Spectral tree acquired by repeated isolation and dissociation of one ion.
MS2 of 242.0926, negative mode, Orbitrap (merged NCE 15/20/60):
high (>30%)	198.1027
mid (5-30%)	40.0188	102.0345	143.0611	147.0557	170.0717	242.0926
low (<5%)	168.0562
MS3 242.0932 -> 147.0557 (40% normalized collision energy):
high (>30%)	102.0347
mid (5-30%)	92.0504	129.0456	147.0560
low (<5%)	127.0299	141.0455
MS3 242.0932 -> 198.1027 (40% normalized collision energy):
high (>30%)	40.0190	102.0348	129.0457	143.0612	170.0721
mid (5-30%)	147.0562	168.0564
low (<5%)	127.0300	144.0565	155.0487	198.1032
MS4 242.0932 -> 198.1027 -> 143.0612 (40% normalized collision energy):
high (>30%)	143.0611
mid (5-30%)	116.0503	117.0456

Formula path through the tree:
C13H12N3O2- -(CO2)-> C12H12N3- -(C3H5N)-> C9H7N2-
{"adduct": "[M-H]-", "formula": "C13H13N3O2", "smiles": "O=C(O)C1CCCN1c1ncnc2ccccc12"}
